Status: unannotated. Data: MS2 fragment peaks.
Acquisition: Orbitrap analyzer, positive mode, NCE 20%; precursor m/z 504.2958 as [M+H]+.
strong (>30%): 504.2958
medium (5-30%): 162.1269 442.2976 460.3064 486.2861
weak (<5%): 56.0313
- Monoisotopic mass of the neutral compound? 503.2896
- The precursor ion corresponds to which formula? C29H38N5O3+
- Major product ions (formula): 460.3064 C28H38N5O+; 442.2976 C28H36N5+; 162.1269 C11H16N+
- Annotate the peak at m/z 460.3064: C28H38N5O+
- Losses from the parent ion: CO2 (carbon dioxide) to 460.3064
- Suggest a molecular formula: C29H37N5O3
- In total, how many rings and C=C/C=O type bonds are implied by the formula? 14
- Class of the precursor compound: Organoheterocyclic compounds > Triazolopyrimidines
- Which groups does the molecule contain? lactone; pyridine; pyrimidine
- Structure, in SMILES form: CCc1cc(CCC2(C3CCCC3)CC(O)=C(Cc3nc4nc(C)cc(C)n4n3)C(=O)O2)cc(CC)n1
- What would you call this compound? Filibuvir
